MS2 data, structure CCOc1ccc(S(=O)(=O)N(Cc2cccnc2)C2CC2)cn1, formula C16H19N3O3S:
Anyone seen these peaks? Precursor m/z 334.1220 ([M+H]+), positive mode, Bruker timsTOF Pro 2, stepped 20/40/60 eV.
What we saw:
strong (>30%): 106.066 [C7H8N+] 133.077 [C8H9N2+] 334.123 [C16H20N3O3S+]
medium (5-30%): 79.042 [C5H5N+] 92.050 [C6H6N+] 93.058 [C6H7N+] 119.061 [C7H7N2+] 120.081 132.071 147.092 [C9H11N2+] 148.100 [C9H12N2+]
weak (<5%): 118.053 [C7H6N2+] 141.996 [C5H4NO2S+] 306.090 [C14H16N3O3S+]
